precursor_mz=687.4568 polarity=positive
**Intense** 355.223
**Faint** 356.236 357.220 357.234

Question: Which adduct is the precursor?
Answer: [2M+Na]+
Question: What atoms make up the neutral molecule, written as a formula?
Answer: C17H28N6O
Question: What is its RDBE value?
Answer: 7
Question: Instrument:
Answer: Bruker timsTOF Pro 2
Question: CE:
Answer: 40 eV
Question: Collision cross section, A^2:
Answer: 277.0
